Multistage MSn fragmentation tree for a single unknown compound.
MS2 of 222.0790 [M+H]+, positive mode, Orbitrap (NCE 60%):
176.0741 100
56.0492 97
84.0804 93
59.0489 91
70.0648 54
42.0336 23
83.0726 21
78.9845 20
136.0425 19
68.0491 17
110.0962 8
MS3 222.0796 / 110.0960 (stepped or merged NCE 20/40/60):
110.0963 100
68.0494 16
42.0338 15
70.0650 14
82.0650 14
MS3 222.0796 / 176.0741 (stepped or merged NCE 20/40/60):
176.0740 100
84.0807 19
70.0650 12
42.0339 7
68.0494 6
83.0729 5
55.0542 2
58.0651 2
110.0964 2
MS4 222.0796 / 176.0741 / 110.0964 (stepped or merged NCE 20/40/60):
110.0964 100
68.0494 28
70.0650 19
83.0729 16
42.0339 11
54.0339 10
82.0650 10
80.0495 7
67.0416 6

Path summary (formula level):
C8H16NO4S+, minus CH4O4S gives C7H12N+
C8H16NO4S+, minus CH2O2 gives C7H14NO2S+, minus H2O2S gives C7H12N+
1. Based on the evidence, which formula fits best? C8H15NO4S
2. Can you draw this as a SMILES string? CC(C)(C(=O)O)N1CCS(=O)(=O)CC1
